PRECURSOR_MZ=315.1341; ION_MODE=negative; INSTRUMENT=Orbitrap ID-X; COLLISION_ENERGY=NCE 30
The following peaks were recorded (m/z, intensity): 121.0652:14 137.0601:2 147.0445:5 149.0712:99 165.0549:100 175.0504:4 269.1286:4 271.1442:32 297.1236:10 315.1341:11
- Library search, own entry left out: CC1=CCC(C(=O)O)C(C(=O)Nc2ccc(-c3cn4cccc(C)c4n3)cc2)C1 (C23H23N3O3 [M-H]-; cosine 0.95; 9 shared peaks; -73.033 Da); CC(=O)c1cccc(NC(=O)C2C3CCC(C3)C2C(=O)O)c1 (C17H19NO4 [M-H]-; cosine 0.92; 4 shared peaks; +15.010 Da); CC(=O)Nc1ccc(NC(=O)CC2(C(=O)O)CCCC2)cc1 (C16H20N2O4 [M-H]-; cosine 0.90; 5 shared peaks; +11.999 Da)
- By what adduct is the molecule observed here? [M-H]-
- Formula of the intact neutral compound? C17H20N2O4
- Formula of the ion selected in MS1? C17H19N2O4-
- What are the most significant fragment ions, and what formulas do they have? 271.1442 C16H19N2O2-, 165.0549 C9H9O3-, 149.0712 C8H9N2O-
- Annotation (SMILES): CC(=O)Nc1ccc(NC(=O)C2CC(C)=CCC2C(=O)O)cc1
